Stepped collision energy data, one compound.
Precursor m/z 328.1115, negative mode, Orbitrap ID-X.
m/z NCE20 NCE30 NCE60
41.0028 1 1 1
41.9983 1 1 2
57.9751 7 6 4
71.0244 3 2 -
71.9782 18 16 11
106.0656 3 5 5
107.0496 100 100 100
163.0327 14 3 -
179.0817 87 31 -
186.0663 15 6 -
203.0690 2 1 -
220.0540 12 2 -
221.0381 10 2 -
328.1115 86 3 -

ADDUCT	[M-H]-
FRAGMENTS	220.0540 C10H10N3OS-, 179.0817 C9H11N2O2-, 163.0327 C8H7N2S-, 107.0496 C7H7O-, 71.9782 CN2S-
FORMULA	C17H19N3O2S
SMILES	Cc1cccc(OCC(=O)NNC(=S)NCc2ccccc2)c1
